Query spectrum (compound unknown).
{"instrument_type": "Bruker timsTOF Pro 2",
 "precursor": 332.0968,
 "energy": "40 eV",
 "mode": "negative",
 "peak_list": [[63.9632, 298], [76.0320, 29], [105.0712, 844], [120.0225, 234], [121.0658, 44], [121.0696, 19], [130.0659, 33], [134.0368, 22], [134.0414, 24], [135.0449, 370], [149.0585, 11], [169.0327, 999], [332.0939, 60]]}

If [M-H]- is correct, the neutral compound is 332.0968 + 1.0073 = 333.1041 Da.
69 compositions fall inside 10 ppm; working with C17H19NO4S (+1.8 ppm; RDBE 9).
Product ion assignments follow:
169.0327 C8H9O2S-, loss of C9H9NO2
135.0449 C8H7O2-, loss of C9H11NO2S
130.0659 C9H8N-, loss of C8H10O4S
121.0658 C8H9O-, loss of C9H9NO3S
120.0225 C7H4O2-, loss of C10H14NO2S
105.0712 C8H9-, loss of C9H9NO4S
63.9632 O2S-, loss of C17H18NO2
Fragment-to-structure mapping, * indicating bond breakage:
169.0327 *S(=O)(=O)c1ccc(C)cc1C
135.0449 *c1ccc(C(=O)OC)cc1
121.0658 *Cc1ccc(C(*)=O)cc1
120.0225 *OC(=O)c1ccc(*)cc1
The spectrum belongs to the C17H19NO4S compound COC(=O)c1ccc(CNS(=O)(=O)c2ccc(C)cc2C)cc1.
